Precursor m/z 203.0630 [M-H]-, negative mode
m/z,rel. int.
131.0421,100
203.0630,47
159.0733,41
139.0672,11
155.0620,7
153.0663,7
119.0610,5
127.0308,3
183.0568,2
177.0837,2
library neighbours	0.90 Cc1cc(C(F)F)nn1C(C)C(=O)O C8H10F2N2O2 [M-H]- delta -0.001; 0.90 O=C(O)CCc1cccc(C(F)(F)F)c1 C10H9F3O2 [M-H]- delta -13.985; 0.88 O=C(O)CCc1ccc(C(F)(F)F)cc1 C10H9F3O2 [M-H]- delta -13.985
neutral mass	204.0710
formula	C8H10F2N2O2
groups	carboxylic acid; pyrazole
smiles	CCn1nc(C)c(C(=O)O)c1C(F)F
instrument	Orbitrap ID-X
collision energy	15% (normalized)
